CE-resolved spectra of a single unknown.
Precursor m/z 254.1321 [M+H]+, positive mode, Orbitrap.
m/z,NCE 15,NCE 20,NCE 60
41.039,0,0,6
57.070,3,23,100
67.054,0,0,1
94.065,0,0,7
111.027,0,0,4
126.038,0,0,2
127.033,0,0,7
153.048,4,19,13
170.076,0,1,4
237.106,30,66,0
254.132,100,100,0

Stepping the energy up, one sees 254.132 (C12H20N3OS+) lose its lead to 57.070 (C4H9+).
Assigned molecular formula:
C12H19N3OS
Elucidated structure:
CC(C)(C)C(=O)Nc1nc2c(s1)CC(N)CC2
